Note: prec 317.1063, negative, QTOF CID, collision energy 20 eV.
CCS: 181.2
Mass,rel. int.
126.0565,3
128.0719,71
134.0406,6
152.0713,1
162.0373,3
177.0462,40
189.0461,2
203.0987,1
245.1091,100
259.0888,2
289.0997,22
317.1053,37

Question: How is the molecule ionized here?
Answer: [M-H]-
Question: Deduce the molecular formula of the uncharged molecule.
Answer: C15H15FN4O3
Question: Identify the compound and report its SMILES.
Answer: c1cc(-n2cc(C(=O)N3CCC(C)(C(=O)O)C3)nn2)ccc1F
